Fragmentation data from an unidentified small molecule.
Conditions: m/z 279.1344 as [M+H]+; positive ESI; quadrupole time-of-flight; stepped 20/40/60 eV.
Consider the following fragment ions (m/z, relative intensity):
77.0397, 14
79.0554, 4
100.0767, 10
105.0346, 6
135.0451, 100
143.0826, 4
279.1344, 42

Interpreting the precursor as [M+H]+ gives M = 279.1344 - 1.0073, i.e. 278.1271 Da.
Formula: C14H18N2O4, +1.7 ppm, RDBE 7 (one of 19 candidates at 10 ppm).
Fragment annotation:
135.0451 C8H7O2+, loss of C6H12N2O2
105.0346 C7H5O+, loss of C7H14N2O3
100.0767 C5H10NO+, loss of C9H9NO3; methylene-morpholinium
79.0554 C6H7+, loss of C8H12N2O4
77.0397 C6H5+, loss of C8H14N2O4; phenyl
Best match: CN1CCOC(C(=O)NCc2cccc3c2OCO3)C1 [C14H18N2O4]
